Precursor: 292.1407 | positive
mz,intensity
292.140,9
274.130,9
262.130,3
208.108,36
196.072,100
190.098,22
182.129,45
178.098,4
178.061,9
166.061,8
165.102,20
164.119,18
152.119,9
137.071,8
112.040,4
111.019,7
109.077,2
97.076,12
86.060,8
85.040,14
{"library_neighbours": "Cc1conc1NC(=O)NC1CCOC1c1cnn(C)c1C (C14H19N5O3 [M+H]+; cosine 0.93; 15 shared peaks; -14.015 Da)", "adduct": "[M+H]+", "neutral_mass": "291.1331", "candidate_formulas": "C13H17N5O3 (+1.0 ppm), C8H20F3N5OS (-2.2 ppm), C8H18ClN9O (+3.9 ppm), C12H21NO7 (+5.6 ppm), C11H16F3N5O (+9.4 ppm); 17 CHNOPSFCl formulas within 10 ppm", "formula": "C13H17N5O3", "precursor_ion": "C13H18N5O3+", "fragments": "208.108 C10H14N3O2+, 196.072 C8H10N3O3+, 190.098 C10H12N3O+, 182.129 C9H16N3O+, 165.102 C9H13N2O+, 164.119 C9H14N3+, 97.076 C5H9N2+, 85.040 C3H5N2O+", "rdbe": "8", "smiles": "Cc1c(C2OCCC2NC(=O)Nc2ccon2)cnn1C", "name": "3-[(2R,3S)-2-(1,5-dimethyl-1H-pyrazol-4-yl)oxolan-3-yl]-1-(1,2-oxazol-3-yl)urea", "instrument": "Bruker timsTOF Pro 2", "collision_energy": "20 eV", "ccs": "167.9"}
